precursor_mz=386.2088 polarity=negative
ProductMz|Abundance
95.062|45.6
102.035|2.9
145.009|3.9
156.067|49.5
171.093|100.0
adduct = [M+HCOO]-
formula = C20H27N3O2
name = 4-(3,5-dimethyl-1H-pyrazol-1-yl)-N-[(2,6-dimethyloxan-4-yl)methyl]benzamide
smiles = N(CC1CC(C)OC(C)C1)C(=O)c1ccc(-n2nc(C)cc2C)cc1
instrument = Bruker timsTOF Pro 2
collision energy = 60 eV
ccs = 208.1
